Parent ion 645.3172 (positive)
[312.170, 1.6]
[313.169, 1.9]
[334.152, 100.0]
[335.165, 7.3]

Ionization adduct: [2M+Na]+. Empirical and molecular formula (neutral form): C18H21N3O2. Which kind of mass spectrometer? Bruker timsTOF Pro 2. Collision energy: 40 eV. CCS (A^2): 270.0.
